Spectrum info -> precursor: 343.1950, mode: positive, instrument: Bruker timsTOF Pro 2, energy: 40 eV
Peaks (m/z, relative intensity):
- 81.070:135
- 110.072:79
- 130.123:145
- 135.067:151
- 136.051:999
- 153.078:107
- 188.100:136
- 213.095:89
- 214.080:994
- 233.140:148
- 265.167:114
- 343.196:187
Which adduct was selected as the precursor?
[M+H]+
Anyone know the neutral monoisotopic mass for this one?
342.1867
PRECURSOR_FORMULA:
C16H25F2N4O2+
Composition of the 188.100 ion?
C8H12F2N3+
The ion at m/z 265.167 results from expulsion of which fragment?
C3H4F2
Assigned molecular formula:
C16H24F2N4O2
Predicted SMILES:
COC1CCC(NC(=O)c2cnn3c2NC(C)CC3C(F)F)CC1
